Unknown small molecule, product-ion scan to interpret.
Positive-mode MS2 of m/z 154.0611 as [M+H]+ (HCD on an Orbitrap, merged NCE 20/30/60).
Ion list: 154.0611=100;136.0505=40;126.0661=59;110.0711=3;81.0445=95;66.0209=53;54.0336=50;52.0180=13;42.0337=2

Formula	C6H7N3O2
Smiles	CNc1cnc(C(=O)O)cn1
Name	5-(methylamino)pyrazine-2-carboxylic acid
